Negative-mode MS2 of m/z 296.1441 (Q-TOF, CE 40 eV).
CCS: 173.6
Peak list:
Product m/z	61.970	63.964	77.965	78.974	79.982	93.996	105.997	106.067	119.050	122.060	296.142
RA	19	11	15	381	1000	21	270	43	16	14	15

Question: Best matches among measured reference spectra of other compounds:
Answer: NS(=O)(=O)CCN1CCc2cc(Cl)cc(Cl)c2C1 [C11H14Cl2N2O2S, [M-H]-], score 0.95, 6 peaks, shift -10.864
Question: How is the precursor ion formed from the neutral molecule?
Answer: [M-H]-
Question: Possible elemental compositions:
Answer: C14H23N3O2S (+0.9 ppm), C11H24FN3O3S (-2.9 ppm), C19H20FNO (-5.1 ppm); 22 CHNOPSFCl formulas within 10 ppm
Question: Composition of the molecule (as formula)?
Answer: C14H23N3O2S
Question: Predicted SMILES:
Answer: CCC1CN(C)c2ccccc2CN1CCS(N)(=O)=O
